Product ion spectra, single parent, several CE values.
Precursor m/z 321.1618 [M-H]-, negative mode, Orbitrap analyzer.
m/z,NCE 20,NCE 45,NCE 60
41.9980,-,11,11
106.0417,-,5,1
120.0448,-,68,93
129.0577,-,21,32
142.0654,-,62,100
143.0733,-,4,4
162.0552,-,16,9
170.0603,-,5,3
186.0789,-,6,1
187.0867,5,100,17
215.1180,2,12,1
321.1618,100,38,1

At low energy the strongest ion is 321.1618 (C20H21N2O2-), but at high energy 142.0654 (C10H8N-) outgrows it.
FRAGMENTS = 187.0867 C11H11N2O-; 162.0552 C9H8NO2-; 142.0654 C10H8N-; 129.0577 C9H7N-; 120.0448 C7H6NO-; 41.9980 CNO-
FORMULA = C20H22N2O2
NAME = N-[(4-ETHOXYPHENYL)METHYL]-3-(1H-INDOL-4-YL)PROPANAMIDE
SMILES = C(=O)(CCc1cccc2[nH]ccc12)NCc1ccc(OCC)cc1
